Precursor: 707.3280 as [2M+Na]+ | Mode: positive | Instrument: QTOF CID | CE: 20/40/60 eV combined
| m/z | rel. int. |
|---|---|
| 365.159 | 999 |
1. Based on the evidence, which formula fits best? C18H22N4O3
2. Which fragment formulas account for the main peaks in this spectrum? 365.159 C18H22N4NaO3+
